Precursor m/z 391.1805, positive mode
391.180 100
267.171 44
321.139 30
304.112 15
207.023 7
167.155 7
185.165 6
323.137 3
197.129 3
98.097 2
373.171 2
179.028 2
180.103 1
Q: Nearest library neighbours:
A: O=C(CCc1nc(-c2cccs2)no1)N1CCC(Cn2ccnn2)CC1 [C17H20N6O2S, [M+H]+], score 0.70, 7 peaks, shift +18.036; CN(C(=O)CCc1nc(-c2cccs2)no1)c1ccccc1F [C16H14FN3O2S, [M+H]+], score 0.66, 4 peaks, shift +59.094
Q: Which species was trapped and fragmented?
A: [M+H]+
Q: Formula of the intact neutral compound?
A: C19H26N4O3S
Q: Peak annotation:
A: 321.139 C15H21N4O2S+, 304.112 C15H18N3O2S+, 167.155 C10H19N2+
Q: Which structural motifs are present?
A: amide, piperidine, thiophene
Q: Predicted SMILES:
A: CCCC(=O)NCC1CCCN(C(=O)CCc2nc(-c3ccsc3)no2)C1
Q: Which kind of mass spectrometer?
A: Bruker timsTOF Pro 2
Q: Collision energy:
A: 20 eV
Q: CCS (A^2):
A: 186.2
